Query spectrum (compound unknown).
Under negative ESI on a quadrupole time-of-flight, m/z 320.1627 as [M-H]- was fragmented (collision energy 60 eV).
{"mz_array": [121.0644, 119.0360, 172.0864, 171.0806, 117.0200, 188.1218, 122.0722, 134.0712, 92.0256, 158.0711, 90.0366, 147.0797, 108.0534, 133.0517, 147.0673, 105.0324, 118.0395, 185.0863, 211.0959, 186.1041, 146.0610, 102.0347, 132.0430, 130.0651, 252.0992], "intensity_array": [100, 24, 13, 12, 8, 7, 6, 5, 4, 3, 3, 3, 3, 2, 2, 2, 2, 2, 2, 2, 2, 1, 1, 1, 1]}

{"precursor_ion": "C17H18N7-", "fragments": "172.0864 C10H10N3-, 171.0806 C10H9N3-, 134.0712 C7H8N3-, 122.0722 C6H8N3-, 121.0644 C6H7N3-, 119.0360 C5H3N4-, 117.0200 C5HN4-, 92.0256 C4H2N3-", "formula": "C17H19N7", "rdbe": "12", "groups": "aniline nitrogen; nitrile; pyrrolidine", "smiles": "N#Cc1nccnc1N1CC(c2nc(C3CC3)n[nH]2)C(C2CC2)C1"}
